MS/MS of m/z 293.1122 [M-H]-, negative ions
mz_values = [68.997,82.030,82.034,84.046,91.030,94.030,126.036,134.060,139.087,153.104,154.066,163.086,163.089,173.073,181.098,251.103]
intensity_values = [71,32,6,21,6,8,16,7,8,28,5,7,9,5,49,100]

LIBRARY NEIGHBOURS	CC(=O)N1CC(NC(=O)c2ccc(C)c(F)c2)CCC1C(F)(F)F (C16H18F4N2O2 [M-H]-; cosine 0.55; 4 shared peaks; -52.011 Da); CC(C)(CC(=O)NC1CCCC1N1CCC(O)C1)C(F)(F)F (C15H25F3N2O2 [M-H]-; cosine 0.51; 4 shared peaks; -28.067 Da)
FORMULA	C12H17F3N2O3
FRAGMENTS	251.103 C10H14F3N2O2-, 181.098 C9H13N2O2-, 153.104 C8H13N2O-, 82.030 C4H4NO-, 68.997 CF3-
SMILES	CC(=O)N1CC(O)CC1C(=O)NC(C1CC1)C(F)(F)F
NAME	(2R,4S)-1-acetyl-N-(1-cyclopropyl-2,2,2-trifluoroethyl)-4-hydroxypyrrolidine-2-carboxamide
INSTRUMENT	Bruker timsTOF Pro 2
COLLISION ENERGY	40 eV
CCS	158.9
